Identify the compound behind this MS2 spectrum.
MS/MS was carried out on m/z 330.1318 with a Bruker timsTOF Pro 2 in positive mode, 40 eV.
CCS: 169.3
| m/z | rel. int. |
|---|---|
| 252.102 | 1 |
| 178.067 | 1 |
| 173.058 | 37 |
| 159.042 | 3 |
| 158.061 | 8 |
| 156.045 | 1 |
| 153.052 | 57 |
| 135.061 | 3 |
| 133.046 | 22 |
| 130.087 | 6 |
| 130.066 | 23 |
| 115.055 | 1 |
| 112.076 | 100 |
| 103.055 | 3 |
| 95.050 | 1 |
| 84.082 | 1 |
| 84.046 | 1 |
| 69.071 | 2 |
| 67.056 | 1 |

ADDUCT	[M+H]+
FORMULA	C16H18F3NO3
NAME	rac-(1R,3S)-3-{3-[2-(trifluoromethyl)phenyl]propanamido}cyclopentane-1-carboxylic acid
SMILES	c1(CCC(=O)NC2CCC(C(=O)O)C2)ccccc1C(F)(F)F
